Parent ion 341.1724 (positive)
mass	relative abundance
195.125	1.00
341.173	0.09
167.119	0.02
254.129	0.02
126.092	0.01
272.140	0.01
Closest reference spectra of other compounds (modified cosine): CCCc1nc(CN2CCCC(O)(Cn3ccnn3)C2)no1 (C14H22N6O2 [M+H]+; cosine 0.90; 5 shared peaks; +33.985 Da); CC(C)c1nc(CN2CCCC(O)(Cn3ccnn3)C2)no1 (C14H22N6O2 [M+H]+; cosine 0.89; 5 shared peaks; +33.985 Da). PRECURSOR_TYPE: [M+H]+. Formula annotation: C17H20N6O2. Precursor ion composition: C17H21N6O2+. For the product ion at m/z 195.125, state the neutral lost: C8H6N2O. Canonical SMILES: OC1(Cn2ccnn2)CCCN(Cc2nc(-c3ccccc3)no2)C1. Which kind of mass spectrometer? Bruker timsTOF Pro 2. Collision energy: 20 eV. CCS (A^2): 175.3.
